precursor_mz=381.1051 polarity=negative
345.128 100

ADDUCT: [M+Cl]-
NEUTRAL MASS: 346.1351
FORMULA: C18H22N2O3S
PRECURSOR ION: C18H22ClN2O3S-
SMILES: Cc1ccc(S(=O)(=O)NCCC(=O)Nc2c(C)cccc2C)cc1
INSTRUMENT: Orbitrap ID-X
COLLISION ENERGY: NCE 15%
